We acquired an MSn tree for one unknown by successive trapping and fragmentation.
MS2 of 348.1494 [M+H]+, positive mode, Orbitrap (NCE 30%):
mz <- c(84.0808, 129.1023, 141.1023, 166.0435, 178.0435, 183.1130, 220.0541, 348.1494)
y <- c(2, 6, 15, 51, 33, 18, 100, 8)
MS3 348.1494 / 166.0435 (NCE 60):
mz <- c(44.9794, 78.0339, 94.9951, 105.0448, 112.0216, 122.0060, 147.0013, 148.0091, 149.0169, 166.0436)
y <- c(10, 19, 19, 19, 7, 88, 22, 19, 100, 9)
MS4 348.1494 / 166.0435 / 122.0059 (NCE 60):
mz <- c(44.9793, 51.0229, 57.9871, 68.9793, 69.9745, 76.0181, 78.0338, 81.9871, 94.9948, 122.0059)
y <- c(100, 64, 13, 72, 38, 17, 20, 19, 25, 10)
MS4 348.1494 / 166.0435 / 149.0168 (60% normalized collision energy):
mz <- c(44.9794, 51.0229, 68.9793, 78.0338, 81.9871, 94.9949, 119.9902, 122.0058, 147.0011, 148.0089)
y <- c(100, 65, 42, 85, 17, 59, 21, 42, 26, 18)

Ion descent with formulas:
C16H22N5O2S+, minus C9H14N2O2 gives C7H8N3S+, minus CH4N2 gives C6H4NS+
C16H22N5O2S+, minus C9H14N2O2 gives C7H8N3S+, minus H3N gives C7H5N2S+
1. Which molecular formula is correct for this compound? C16H21N5O2S
2. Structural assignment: CC(=O)N1CCN(C(=O)CCNc2ncnc3scc(C)c23)CC1
